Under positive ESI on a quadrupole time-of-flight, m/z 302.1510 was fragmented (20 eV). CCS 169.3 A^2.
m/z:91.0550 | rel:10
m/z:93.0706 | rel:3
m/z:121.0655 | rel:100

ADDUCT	[M+H]+
FORMULA	C16H19N3O3
PRECURSOR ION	C16H20N3O3+
SMILES	COc1ccccc1CN(CCO)C(=O)c1ccc(C)nn1
